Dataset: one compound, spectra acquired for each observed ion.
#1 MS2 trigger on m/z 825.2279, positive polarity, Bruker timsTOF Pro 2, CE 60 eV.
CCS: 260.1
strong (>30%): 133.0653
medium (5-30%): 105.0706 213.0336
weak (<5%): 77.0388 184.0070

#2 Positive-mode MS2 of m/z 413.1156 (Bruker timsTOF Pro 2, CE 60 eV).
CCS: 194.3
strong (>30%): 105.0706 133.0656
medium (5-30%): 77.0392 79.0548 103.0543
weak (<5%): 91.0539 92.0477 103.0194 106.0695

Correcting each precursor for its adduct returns 412.1103 from 825.2279 as [2M+H]+; 412.1083 from 413.1156 as [M+H]+.
{"formula": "C21H20N2O5S", "fragments": "from the [2M+H]+ precursor, 133.0653 C9H9O+, 105.0706 C8H9+", "smiles": "O=C(NC1CCOc2ccccc21)c1cccc(S(=O)(=O)NCc2ccco2)c1"}
